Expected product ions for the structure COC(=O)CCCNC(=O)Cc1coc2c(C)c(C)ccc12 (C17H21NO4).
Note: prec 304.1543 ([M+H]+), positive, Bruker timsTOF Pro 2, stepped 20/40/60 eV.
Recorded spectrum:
**Strong (over 30%)** 86.060 / 159.081 / 187.076
**Medium (5 to 30%)** 91.054 / 101.060 / 115.055 / 116.062 / 118.086 / 129.070 / 131.086
**Weak (up to 5%)** 100.076 / 128.063 / 272.128 / 304.154
CCS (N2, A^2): 174.2
